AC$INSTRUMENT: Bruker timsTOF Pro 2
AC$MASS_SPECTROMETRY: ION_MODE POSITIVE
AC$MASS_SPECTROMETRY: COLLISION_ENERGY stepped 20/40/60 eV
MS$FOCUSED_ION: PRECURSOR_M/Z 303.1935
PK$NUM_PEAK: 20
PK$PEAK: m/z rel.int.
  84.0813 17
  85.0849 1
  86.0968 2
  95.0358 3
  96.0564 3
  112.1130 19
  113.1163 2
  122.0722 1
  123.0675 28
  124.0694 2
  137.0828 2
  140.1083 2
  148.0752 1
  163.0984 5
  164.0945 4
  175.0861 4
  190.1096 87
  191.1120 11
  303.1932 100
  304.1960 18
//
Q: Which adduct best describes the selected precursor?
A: [M+H]+
Q: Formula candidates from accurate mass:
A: C7H24ClFN10 (+1.4 ppm), C14H26F4O2 (-2.2 ppm), C15H22N6O (+2.4 ppm), C10H22F4N6 (+6.7 ppm), C17H31ClS (+9.0 ppm); 16 CHNOPSFCl formulas within 10 ppm
Q: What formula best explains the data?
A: C15H22N6O
Q: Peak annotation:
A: 190.1096 C9H12N5+; 164.0945 C7H10N5+; 112.1130 C7H14N+; 84.0813 C5H10N+
Q: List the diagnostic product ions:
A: 84.0813 = tetrahydropyridinium (piperidine type)
Q: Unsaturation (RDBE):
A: 8
Q: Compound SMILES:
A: CCc1cc(NC(C)C(=O)N2CCCCC2)n2ncnc2n1
